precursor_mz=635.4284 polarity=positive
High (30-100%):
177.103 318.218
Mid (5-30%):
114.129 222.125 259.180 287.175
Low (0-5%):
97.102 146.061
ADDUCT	[2M+H]+
NEUTRAL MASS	317.2103
FORMULA	C18H27N3O2
FRAGMENTS	318.218 C18H28N3O2+, 287.175 C17H23N2O2+, 259.180 C16H23N2O+, 222.125 C11H16N3O2+, 177.103 C10H13N2O+, 114.129 C7H16N+
SMILES	CNC(=O)Cc1ccc(NCC(=O)NC2CCCCC2C)cc1
NAME	2-({4-[(methylcarbamoyl)methyl]phenyl}amino)-N-(2-methylcyclohexyl)acetamide
INSTRUMENT	Bruker timsTOF Pro 2
COLLISION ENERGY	40 eV
CCS	257.8
